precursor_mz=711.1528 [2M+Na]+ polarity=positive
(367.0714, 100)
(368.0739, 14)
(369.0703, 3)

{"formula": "C15H15F3N2O2S", "instrument": "Bruker timsTOF Pro 2", "collision_energy": "20 eV", "ccs": "245.3"}
